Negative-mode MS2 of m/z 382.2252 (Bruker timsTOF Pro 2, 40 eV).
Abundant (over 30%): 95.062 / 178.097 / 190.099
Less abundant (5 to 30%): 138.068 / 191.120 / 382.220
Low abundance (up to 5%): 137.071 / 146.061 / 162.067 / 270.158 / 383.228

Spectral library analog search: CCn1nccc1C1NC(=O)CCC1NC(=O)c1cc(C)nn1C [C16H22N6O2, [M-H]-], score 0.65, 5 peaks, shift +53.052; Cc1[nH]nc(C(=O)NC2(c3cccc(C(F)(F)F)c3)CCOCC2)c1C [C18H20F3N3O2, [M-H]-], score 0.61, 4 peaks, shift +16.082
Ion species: [M-H]-
MolecularFormula: C21H29N5O2
Assign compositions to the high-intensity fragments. 191.120 C11H15N2O-, 190.099 C10H12N3O-, 178.097 C9H12N3O-, 138.068 C6H8N3O-, 95.062 C5H7N2-
Structure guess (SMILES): CCc1cc(C(=O)NC2CCN(C(=O)c3ccc(CCN(C)C)cc3)C2)[nH]n1
